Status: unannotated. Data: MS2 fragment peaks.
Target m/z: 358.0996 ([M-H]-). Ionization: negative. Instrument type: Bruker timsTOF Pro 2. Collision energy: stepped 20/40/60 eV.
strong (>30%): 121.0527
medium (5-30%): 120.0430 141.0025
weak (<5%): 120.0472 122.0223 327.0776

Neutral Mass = 359.1052
Precursor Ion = C16H16N5O3S-
Fragments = 141.0025 C6H5O2S-; 121.0527 C5H5N4-
Formula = C16H17N5O3S
Rdbe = 11
Groups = sulfonamide; benzene ring; pyrrolidine; pyrazole
Smiles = Cc1cc(-c2noc(C3CCCN3S(=O)(=O)c3ccccc3)n2)n[nH]1
Name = 5-[(2R)-1-(benzenesulfonyl)pyrrolidin-2-yl]-3-(5-methyl-1H-pyrazol-3-yl)-1,2,4-oxadiazole
